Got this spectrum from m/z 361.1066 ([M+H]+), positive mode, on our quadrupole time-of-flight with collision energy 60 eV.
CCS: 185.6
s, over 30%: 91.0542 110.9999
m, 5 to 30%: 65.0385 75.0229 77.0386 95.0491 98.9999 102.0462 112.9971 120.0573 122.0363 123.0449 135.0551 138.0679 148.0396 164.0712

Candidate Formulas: C17H17ClN4O3 (+1.1 ppm), C19H17FO6 (-4.4 ppm), C15H16ClF3N4O (+7.9 ppm); 119 CHNOPSFCl formulas within 10 ppm
Formula: C17H17ClN4O3
Fragments: 110.9999 C6H4Cl+; 91.0542 C7H7+; 75.0229 C6H3+
Smiles: c1cc(OC)c(OC)cc1-c1nnn(CCOc2ccc(Cl)cc2)n1
